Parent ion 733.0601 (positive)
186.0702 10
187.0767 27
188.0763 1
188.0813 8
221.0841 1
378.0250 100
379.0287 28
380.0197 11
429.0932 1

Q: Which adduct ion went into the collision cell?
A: [2M+Na]+
Q: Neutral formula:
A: C15H14FNO4S2
Q: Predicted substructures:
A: carboxylic acid, aniline nitrogen, sulfonamide, benzene ring, thiophene, aryl fluoride
Q: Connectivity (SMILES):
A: Cc1cc(F)c2c(c1)CCCN2S(=O)(=O)c1cc(C(=O)O)cs1
Q: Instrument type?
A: Bruker timsTOF Pro 2
Q: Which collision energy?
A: 40 eV
Q: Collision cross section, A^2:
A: 251.3
